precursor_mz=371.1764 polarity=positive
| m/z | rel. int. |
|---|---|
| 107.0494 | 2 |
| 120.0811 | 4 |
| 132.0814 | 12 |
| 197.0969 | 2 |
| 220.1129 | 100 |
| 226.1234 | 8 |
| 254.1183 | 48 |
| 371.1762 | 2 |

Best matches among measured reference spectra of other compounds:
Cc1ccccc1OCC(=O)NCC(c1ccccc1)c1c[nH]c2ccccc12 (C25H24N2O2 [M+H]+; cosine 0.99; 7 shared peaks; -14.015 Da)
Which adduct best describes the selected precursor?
[M+H]+
Formula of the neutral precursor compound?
C24H22N2O2
Which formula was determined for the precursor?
C24H23N2O2+
Which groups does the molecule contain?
amide, benzene ring, indole
Structure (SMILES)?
O=C(COc1ccccc1)NCC(c1ccccc1)c1c[nH]c2ccccc12
Instrument:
Bruker timsTOF Pro 2
Collision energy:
20 eV
CCS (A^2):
191.0
